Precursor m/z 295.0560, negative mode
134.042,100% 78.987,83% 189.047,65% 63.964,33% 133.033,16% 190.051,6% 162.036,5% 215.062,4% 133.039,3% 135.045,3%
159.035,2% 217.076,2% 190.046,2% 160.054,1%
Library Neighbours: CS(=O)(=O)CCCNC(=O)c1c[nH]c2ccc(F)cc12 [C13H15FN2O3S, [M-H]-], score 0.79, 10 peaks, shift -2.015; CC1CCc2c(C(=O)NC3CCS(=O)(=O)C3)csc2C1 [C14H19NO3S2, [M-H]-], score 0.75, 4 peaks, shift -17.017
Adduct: [M-H]-
Candidate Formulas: C13H13FN2O3S (+0.6 ppm), C10H17ClF4OS (+2.7 ppm), C8H14ClFN6OS (+3.5 ppm), C11H12F4N2OS (+8.9 ppm); 60 CHNOPSFCl formulas within 10 ppm
Formula: C13H13FN2O3S
Precursor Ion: C13H12FN2O3S-
Fragments: 215.062 C12H8FN2O-; 189.047 C10H6FN2O-; 162.036 C9H5FNO-; 134.042 C8H5FN-; 78.987 CH3O2S-; 63.964 O2S-
Groups: amide; sulfone; benzene ring; indole; aryl fluoride
Smiles: c1ccc2[nH]c(C(=O)N3CC(S(C)(=O)=O)C3)cc2c1F
Name: 4-fluoro-2-(3-methanesulfonylazetidine-1-carbonyl)-1H-indole
Instrument: Bruker timsTOF Pro 2
Collision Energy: 40 eV
Ccs: 165.3
